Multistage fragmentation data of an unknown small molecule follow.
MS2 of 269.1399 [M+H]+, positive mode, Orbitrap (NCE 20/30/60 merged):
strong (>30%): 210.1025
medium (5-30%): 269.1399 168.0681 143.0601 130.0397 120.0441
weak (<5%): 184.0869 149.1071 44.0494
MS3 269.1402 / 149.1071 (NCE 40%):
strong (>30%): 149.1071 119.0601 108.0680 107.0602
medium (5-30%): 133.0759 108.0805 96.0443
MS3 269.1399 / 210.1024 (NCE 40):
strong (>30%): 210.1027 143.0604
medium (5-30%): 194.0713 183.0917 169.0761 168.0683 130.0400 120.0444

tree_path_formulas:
C15H17N4O+, minus C2H5NO gives C13H12N3+
Best-fit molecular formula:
C15H16N4O
Give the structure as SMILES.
CC(=O)NC(C)c1cnn(-c2ccc(C#N)cc2)c1C
